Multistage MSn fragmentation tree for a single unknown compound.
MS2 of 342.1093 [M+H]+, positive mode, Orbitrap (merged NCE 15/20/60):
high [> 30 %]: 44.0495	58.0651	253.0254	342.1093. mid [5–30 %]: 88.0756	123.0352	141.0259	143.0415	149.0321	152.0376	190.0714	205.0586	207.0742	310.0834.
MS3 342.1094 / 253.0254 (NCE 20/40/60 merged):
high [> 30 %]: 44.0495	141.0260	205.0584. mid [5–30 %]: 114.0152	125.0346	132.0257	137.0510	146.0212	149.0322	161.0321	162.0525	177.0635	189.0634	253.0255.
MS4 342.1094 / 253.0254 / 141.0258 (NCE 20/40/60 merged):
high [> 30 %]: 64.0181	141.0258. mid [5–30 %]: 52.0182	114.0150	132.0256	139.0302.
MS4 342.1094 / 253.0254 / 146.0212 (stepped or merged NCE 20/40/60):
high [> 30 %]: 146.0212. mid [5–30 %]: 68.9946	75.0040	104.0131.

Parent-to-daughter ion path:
C12H19F3N3O3S+, minus C4H11NO gives C8H8F3N2O2S+, minus C2H5FO2S gives C6H3F2N2+
C12H19F3N3O3S+, minus C4H11NO gives C8H8F3N2O2S+, minus C2H5NO2S gives C6H3F3N+
formula: C12H18F3N3O3S
smiles: CCNc1ncc(S(=O)(=O)N(C)CCOC)cc1C(F)(F)F
